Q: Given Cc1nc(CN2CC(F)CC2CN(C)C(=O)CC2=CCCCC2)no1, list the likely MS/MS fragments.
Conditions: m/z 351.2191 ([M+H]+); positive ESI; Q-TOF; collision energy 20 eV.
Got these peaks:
94.065:50 96.081:26 114.072:23 123.081:31 145.114:87 198.104:116 224.145:206 229.146:78 247.181:127 267.187:766 351.220:999
